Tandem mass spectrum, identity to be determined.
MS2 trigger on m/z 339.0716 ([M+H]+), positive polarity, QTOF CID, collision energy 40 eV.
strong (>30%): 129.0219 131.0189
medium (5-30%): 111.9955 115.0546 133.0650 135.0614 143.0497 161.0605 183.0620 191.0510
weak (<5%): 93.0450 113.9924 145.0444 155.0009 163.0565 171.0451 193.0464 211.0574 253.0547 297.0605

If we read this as [M+H]+, the neutral should be 339.0716 - 1.0073 = 338.0643 Da.
109 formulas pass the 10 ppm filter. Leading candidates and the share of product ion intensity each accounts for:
C12H14F3N2O4P 0.0 ppm, 100%
C9H13ClF2N8S +0.8 ppm, 100%
C11H10F4N4O4 +1.5 ppm, 100%
C17H11FN4OS +1.7 ppm, 100%
C16H13ClF2N2O2 +2.8 ppm, 100%
Fragment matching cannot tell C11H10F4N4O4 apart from C16H13ClF2N2O2; the correct formula is C16H13ClF2N2O2 (+2.8 ppm, RDBE 10).
What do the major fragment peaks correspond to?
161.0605 C10H9O2+, loss of C6H5ClF2N2
143.0497 C10H7O+, loss of C6H7ClF2N2O
133.0650 C9H9O+, loss of C7H5ClF2N2O
129.0219 C5H6ClN2+, loss of C11H8F2O2
115.0546 C9H7+, loss of C7H7ClF2N2O2
In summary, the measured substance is O=C(Nc1ncccc1Cl)C1CC1c1ccc(OC(F)F)cc1, of composition C16H13ClF2N2O2.
